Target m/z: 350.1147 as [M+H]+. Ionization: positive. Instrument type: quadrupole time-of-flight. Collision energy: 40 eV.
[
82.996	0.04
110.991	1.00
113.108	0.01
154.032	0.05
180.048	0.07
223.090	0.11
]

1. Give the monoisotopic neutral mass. 349.1072
2. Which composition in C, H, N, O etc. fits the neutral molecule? C14H18F3N3O2S
3. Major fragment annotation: 223.090 C11H15N2OS+; 180.048 C9H10NOS+; 154.032 C7H8NOS+
4. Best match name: 2-[4-(thiophene-3-carbonyl)piperazin-1-yl]-N-(2,2,2-trifluoroethyl)propanamide
5. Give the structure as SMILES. CC(C(=O)NCC(F)(F)F)N1CCN(C(=O)c2ccsc2)CC1
